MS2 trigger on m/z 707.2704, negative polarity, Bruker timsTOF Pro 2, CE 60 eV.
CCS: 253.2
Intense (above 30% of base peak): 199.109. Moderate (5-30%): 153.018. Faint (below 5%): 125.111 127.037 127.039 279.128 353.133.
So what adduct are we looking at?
[2M-H]-
Best-fit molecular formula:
C17H20F2N2O4
Major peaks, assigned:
199.109 C9H15N2O3-, 127.039 C6H7O3-, 127.037 C7H5F2-
Assigned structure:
O=C(Cc1ccc(F)c(F)c1)N1CCN(C2(C(=O)O)CCOC2)CC1
